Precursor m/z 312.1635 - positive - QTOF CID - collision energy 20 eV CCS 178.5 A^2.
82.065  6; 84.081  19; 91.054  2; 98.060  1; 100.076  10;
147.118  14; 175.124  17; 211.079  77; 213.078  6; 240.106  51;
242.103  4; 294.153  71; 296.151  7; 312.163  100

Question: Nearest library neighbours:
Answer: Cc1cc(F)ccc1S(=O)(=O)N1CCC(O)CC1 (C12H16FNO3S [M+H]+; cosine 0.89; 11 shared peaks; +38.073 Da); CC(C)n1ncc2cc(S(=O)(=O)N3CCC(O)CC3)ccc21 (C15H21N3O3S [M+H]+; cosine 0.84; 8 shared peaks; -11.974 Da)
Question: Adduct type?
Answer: [M+H]+
Question: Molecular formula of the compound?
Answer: C16H25NO3S
Question: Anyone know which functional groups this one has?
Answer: alcohol, sulfonamide, benzene ring, piperidine
Question: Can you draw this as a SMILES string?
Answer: c1(S(=O)(=O)N2CCC(O)CC2)ccc(CCC(C)C)cc1
